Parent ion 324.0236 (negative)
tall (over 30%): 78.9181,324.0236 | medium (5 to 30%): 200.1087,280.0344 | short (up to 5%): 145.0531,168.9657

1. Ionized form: [M-H]-
2. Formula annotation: C14H16BrNO3
3. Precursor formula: C14H15BrNO3-
4. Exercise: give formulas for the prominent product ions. 280.0344 C13H15BrNO-, 200.1087 C13H14NO-, 78.9181 Br-
5. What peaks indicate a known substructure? 78.9181 = bromide
6. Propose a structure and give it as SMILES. c1(C)ccc(Br)cc1C(=O)NC(CC1CC1)C(=O)O
7. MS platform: Bruker timsTOF Pro 2
8. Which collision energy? stepped 20/40/60 eV
9. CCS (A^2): 237.4
